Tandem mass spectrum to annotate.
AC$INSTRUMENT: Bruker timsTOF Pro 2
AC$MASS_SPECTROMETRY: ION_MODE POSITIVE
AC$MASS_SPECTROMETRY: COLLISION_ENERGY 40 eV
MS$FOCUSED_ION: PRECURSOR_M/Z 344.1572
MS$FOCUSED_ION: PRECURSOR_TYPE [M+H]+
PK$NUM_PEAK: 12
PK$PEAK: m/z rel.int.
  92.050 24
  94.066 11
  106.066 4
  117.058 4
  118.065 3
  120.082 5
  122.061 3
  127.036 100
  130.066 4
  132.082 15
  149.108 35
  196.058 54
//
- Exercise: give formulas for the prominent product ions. 196.058 C10H8F2NO+, 127.036 C7H5F2+, 122.061 C7H8NO+, 106.066 C7H8N+
- Propose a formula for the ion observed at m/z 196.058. C10H8F2NO+
- Suggest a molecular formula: C19H19F2N3O
- Hydrogen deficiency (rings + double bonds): 11
- What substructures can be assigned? lactam; secondary amine; benzene ring; pyridine; aryl fluoride
- Translate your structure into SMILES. O=C1CC(NCc2cccc(F)c2F)C(c2cccnc2)N1C1CC1
